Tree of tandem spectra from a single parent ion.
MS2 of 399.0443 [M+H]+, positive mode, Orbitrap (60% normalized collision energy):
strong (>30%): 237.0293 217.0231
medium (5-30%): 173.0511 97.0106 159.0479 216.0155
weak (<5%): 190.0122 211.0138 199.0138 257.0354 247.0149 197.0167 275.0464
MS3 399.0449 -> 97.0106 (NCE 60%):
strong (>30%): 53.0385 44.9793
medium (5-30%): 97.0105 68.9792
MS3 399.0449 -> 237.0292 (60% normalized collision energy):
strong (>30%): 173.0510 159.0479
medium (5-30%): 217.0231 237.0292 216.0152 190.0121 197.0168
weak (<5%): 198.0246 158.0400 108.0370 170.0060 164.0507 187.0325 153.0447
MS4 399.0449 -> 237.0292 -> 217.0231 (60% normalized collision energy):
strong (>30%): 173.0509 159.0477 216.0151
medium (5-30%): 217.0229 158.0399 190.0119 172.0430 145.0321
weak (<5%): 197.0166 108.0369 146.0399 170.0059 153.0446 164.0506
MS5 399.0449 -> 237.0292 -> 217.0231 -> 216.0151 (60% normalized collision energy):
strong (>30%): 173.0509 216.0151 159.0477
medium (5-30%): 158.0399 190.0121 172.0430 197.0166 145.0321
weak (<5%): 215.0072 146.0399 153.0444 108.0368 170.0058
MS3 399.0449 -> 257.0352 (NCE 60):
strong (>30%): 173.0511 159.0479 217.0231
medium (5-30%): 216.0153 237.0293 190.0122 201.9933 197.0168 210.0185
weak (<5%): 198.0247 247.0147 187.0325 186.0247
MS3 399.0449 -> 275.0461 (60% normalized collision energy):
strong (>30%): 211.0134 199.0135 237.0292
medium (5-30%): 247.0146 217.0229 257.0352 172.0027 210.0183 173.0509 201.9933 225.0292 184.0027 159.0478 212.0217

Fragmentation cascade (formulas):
C17H14F3N2O2S2+ -(C12H9F3N2O2S)-> C5H5S+
C17H14F3N2O2S2+ -(C6H7FO2S)-> C11H7F2N2S+ -(FH)-> C11H6FN2S+ -(H)-> C11H5FN2S+
C17H14F3N2O2S2+ -(C6H6O2S)-> C11H8F3N2S+
C17H14F3N2O2S2+ -(C6H4OS)-> C11H10F3N2OS+
1. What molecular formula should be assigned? C17H13F3N2O2S2
2. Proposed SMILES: O=C(Cc1cccs1)OC1CN(c2nc3c(C(F)(F)F)cccc3s2)C1
